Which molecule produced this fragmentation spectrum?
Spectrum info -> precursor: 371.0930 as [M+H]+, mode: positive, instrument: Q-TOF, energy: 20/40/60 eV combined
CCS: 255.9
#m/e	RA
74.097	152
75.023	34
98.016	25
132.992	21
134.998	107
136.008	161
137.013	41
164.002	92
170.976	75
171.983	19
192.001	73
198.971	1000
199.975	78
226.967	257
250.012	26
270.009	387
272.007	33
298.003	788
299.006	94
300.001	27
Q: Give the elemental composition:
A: C17H20Cl2N2O3
Q: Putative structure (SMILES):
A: CCN(CC)C(=O)CN(C)C(=O)Cc1coc2c(Cl)c(Cl)ccc12
